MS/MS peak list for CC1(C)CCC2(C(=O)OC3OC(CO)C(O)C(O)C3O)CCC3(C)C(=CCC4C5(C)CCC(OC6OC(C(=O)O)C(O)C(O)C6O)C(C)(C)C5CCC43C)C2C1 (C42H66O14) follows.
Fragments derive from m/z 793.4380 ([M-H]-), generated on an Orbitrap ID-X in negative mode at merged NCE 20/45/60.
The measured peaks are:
57.0342 <6> C3H5O-
59.0135 <10> C2H3O2-
71.0135 <10> C3H3O2-
72.9927 <6> C2HO3-
75.0084 <100> C2H3O3-
85.0292 <47> C4H5O2-
95.0135 <9> C5H3O2-
99.0085 <8> C4H3O3-
113.0242 <38> C5H5O3-
157.0139 <7> C6H5O5-
455.3513 <7> C30H47O3-
569.3846 <7> C35H53O6-
